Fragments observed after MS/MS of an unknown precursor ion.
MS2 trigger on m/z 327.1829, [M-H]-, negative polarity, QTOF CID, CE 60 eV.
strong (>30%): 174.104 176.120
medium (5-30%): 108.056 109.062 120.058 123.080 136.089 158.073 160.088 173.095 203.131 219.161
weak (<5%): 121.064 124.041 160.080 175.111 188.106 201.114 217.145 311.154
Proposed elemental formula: C18H24N4O2. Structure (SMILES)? Cc1occc1C(=O)N1CC(c2nc(C(C)C)n[nH]2)C(C2CC2)C1. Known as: 5-[(3R,4R)-4-cyclopropyl-1-(2-methylfuran-3-carbonyl)pyrrolidin-3-yl]-3-(propan-2-yl)-1H-1,2,4-triazole.
